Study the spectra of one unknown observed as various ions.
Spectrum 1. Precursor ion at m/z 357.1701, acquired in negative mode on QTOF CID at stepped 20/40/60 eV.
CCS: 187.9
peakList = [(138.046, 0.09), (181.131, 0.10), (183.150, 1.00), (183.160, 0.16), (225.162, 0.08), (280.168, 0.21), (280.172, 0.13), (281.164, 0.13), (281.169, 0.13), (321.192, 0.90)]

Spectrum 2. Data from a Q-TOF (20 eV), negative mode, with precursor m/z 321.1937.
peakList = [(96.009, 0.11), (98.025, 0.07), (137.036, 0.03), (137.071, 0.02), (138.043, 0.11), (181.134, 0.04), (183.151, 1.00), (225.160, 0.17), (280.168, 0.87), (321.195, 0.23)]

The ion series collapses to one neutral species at 322.2007 from 357.1701 as [M+Cl]-; 322.2010 from 321.1937 as [M-H]-.
Question: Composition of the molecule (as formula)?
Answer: C16H26N4O3
Question: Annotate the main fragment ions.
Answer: from the [M-H]- precursor, 280.168 C14H22N3O3-; 183.151 C10H19N2O-; 181.134 C10H17N2O-; 138.043 C6H6N2O2-
Question: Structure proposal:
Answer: C(=O)(NCC1CCCN(C(=O)Nc2c(C)noc2C)C1)C(C)C
Question: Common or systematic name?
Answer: N-(3,5-dimethyl-1,2-oxazol-4-yl)-3-[(2-methylpropanamido)methyl]piperidine-1-carboxamide
